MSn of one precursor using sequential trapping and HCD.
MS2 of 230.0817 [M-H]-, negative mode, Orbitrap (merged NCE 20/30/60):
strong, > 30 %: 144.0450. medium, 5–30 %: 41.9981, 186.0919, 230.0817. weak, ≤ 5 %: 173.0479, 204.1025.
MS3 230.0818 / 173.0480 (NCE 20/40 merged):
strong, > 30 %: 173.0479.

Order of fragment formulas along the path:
C13H12NO3-, minus C3H5O gives C10H7NO2-
formula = C13H13NO3
smiles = CC(C)n1cc(C(=O)O)c2ccccc2c1=O
